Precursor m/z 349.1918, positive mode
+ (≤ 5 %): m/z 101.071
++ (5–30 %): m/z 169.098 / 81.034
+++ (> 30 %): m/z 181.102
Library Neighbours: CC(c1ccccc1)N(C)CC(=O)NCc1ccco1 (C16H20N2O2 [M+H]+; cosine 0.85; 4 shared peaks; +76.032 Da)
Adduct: [M+H]+
Candidate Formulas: C16H30Cl2N4 (-0.7 ppm), C22H24N2O2 (+2.1 ppm), C21H29ClO2 (-3.1 ppm), C14H28F4N2OS (-3.8 ppm); 41 CHNOPSFCl formulas within 10 ppm
Formula: C22H24N2O2
Precursor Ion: C22H25N2O2+
Fragments: 181.102 C14H13+; 169.098 C8H13N2O2+; 81.034 C5H5O+
Smiles: CC(NCC(=O)N(C)Cc1ccco1)c1ccc(-c2ccccc2)cc1
Instrument: Bruker timsTOF Pro 2
Collision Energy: 20 eV
Ccs: 190.9
